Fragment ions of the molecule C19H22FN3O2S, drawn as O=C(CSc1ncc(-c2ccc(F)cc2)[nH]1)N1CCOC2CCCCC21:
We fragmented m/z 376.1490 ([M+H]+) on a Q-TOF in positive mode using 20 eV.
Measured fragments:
pic 235.0344 intensité 1.00
pic 376.1495 intensité 0.77
pic 142.1233 intensité 0.51
pic 237.0314 intensité 0.06
pic 193.0233 intensité 0.03
